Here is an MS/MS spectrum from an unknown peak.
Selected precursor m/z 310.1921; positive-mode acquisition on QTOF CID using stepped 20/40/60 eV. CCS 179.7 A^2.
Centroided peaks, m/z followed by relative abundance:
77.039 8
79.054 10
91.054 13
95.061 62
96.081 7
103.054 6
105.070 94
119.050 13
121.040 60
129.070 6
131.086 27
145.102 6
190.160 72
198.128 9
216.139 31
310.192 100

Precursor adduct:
[M+H]+
What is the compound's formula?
C19H23N3O
Candidate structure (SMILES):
Cc1cccc(C2CCCCCN2C(=O)Nc2ccncc2)c1
